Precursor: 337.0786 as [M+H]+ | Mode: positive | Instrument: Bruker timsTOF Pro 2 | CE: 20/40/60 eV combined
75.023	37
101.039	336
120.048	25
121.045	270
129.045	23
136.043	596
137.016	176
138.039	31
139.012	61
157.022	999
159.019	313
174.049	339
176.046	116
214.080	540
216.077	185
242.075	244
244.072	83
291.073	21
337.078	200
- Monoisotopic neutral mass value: 336.0711
- Composition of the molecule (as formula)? C13H18ClFN2O3S
- Which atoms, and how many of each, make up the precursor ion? C13H19ClFN2O3S+
- Annotate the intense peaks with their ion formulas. 242.075 C12H14ClFNO+, 214.080 C11H14ClFN+, 174.049 C8H10ClFN+, 157.022 C8H7ClF+, 137.016 C8H6Cl+, 136.043 C4H10NO2S+, 121.045 C8H6F+, 101.039 C8H5+
- Functional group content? amide; sulfonamide; benzene ring; aryl fluoride; aryl chloride
- In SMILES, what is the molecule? CC(C)(NS(C)(=O)=O)C(=O)NCCc1ccc(F)cc1Cl
